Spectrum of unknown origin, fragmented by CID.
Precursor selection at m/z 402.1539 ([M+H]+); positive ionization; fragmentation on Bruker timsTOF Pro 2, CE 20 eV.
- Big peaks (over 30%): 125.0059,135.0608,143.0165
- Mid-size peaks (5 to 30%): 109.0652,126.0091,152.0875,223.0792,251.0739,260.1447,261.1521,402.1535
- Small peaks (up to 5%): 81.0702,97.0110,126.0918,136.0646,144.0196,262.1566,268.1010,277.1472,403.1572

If [M+H]+ is correct, the neutral compound is 402.1539 - 1.0073 = 401.1466 Da.
Elemental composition C22H24FNO3S (+1.3 ppm, RDBE 11), picked from 121 formulas within 10 ppm.
Which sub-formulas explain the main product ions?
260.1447 C16H19FNO+, loss of C6H6O2S
251.0739 C13H15O3S+, loss of C9H10FN
223.0792 C12H15O2S+, loss of C10H10FNO
143.0165 C6H7O2S+, loss of C16H18FNO
135.0608 C9H8F+, loss of C13H17NO3S
125.0059 C6H5OS+, loss of C16H20FNO2
109.0652 C7H9O+, loss of C15H16FNO2S
Record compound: 1-(benzenesulfonyl)-N-[(1R,2S)-2-(3-fluorophenyl)cyclopropyl]cyclohexane-1-carboxamide [C22H24FNO3S] O=C(NC1CC1c1cccc(F)c1)C1(S(=O)(=O)c2ccccc2)CCCCC1
